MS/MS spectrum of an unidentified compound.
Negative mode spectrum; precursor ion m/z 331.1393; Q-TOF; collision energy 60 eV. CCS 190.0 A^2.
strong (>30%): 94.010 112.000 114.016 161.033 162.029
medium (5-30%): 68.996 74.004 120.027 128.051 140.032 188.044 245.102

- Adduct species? [M-H]-
- Assign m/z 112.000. C5F2N-
- Mass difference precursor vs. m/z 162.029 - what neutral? C9H15NO2
- Predicted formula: C14H19F3N4O2
- RDB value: 6
- Annotated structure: C1CC(Nc2ccc(C(F)(F)F)nn2)CCN1C(=O)CCOC
